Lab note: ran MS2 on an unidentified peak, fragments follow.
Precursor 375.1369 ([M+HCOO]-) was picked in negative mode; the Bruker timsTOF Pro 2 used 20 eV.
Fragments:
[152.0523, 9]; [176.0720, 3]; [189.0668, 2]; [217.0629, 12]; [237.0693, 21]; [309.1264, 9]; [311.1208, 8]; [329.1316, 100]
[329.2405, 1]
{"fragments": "329.1316 C18H18FN2O3-, 237.0693 C11H10FN2O3-, 152.0523 C8H7FNO-", "formula": "C18H19FN2O3", "groups": "amide, alcohol, benzene ring, aryl fluoride", "smiles": "CC(=O)Nc1ccc(F)c(C(=O)NCC(O)Cc2ccccc2)c1"}
